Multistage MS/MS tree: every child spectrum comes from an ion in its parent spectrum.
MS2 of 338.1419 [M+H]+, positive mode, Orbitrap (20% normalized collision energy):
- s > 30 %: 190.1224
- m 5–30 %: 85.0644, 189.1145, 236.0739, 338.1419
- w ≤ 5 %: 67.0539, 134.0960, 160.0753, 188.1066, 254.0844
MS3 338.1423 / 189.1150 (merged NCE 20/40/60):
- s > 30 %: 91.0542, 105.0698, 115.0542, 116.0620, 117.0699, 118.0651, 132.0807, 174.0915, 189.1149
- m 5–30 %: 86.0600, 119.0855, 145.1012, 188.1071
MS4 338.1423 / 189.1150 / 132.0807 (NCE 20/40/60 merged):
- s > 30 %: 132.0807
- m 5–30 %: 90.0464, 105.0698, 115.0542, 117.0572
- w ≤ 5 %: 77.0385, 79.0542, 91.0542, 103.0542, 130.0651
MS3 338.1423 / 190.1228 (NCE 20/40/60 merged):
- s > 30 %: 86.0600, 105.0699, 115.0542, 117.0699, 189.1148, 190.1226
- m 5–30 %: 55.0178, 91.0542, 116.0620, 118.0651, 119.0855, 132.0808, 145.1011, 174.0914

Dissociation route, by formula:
C17H24NO4S+, minus C5H9O3S gives C12H15NO+, minus C3H5O gives C9H10N+
C17H24NO4S+, minus C5H8O3S gives C12H16NO+
Question: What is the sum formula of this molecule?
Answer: C17H23NO4S
Question: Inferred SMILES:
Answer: c1ccc2c(c1)CN(C(=O)C(C)S(=O)(=O)C1CCOCC1)CC2
